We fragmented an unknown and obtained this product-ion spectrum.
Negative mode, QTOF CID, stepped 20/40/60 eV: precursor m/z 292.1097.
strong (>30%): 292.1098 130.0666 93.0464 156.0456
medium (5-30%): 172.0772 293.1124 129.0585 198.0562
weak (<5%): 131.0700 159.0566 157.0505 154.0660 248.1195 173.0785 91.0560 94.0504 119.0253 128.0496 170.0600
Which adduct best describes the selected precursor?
[M-H]-
Formula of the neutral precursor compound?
C17H15N3O2
Which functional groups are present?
amide, benzene ring, pyridine
Which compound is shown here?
5-methyl-3-(2-methylphenyl)-N-(pyridin-4-yl)-1,2-oxazole-4-carboxamide
Translate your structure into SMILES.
Cc1ccccc1-c1noc(C)c1C(=O)Nc1ccncc1
